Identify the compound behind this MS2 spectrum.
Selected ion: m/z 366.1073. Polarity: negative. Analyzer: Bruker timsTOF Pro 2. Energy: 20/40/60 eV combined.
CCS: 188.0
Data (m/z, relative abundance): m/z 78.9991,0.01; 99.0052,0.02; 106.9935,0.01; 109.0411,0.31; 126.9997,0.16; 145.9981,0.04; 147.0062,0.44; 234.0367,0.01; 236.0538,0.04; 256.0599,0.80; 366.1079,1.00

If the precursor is [M-H]-, then M = 366.1073 + 1.0073 = 367.1146 Da.
Elemental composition C17H16F3N3O3 (+0.5 ppm, RDBE 10), picked from 105 formulas within 10 ppm.
Sub-formulas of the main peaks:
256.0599 C12H9F3NO2-, loss of C5H6N2O
147.0062 C6H2F3O-, loss of C11H13N3O2
145.9981 C6HF3O-, loss of C11H14N3O2
126.9997 C6HF2O-, loss of C11H14FN3O2
109.0411 C5H5N2O-, loss of C12H10F3NO2
These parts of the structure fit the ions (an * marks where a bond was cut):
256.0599 *C1(NC(=O)c2cc(F)c(F)c(O)c2F)CCCC1
147.0062 *c1cc(F)c(F)c(O)c1F
145.9981 *c1cc(F)c(F)c(O)c1F
109.0411 *c1noc(C2CC2)n1
We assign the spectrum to N-[1-(5-cyclopropyl-1,2,4-oxadiazol-3-yl)cyclopentyl]-2,4,5-trifluoro-3-hydroxybenzamide, formula C17H16F3N3O3, SMILES O=C(NC1(c2noc(C3CC3)n2)CCCC1)c1cc(F)c(F)c(O)c1F.
